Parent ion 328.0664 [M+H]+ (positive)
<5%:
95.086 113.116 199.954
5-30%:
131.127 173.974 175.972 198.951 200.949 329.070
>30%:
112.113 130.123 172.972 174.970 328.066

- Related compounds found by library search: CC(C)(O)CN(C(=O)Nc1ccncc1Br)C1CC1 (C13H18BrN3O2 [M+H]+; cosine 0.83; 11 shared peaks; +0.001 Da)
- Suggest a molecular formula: C13H18BrN3O2
- 2D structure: O=C(NCC1(O)CCCCC1)Nc1ccncc1Br
- Instrument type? Bruker timsTOF Pro 2
- CE: 20 eV
- CCS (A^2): 169.5
